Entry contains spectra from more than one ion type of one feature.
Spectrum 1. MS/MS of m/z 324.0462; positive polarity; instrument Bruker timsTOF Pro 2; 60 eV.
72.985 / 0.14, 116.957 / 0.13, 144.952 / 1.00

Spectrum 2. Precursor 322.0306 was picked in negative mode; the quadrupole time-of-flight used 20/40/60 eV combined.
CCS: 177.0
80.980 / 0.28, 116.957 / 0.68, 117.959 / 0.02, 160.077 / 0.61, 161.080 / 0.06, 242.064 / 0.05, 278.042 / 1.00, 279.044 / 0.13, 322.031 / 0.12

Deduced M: 323.0389 from 324.0462 as [M+H]+, 323.0379 from 322.0306 as [M-H]-.
Which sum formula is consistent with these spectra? C15H14ClNO3S
Annotate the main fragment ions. from the [M-H]- precursor, 278.042 C14H13ClNOS-; 242.064 C14H12NOS-; 160.077 C10H10NO-; 116.957 C4H2ClS-; 80.980 C4HS-
Proposed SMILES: CC(C)(C(=O)O)c1ccc(NC(=O)c2ccc(Cl)s2)cc1
